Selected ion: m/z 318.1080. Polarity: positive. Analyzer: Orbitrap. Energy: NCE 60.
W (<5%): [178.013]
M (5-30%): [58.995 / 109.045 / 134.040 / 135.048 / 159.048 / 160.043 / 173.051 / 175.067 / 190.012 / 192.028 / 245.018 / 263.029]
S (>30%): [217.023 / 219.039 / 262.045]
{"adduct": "[M+H]+", "formula": "C16H16FN3OS", "fragments": "262.045 C12H9FN3OS+, 245.018 C12H6FN2OS+, 219.039 C11H8FN2S+, 217.023 C11H6FN2S+, 109.045 C7H6F+", "smiles": "CC(C)(C)NC(=O)c1csc2nc(-c3ccc(F)cc3)cn12"}
